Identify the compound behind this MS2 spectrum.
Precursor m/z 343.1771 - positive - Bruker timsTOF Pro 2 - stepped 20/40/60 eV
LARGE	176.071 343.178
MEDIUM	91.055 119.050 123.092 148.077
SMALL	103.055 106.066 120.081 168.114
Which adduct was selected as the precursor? [M+H]+
Neutral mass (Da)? 342.1692
Give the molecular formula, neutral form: C18H22N4O3
Canonical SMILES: Cc1nn(C)c(C)c1CC(=O)NC(C)c1ccc2c(c1)NC(=O)CO2
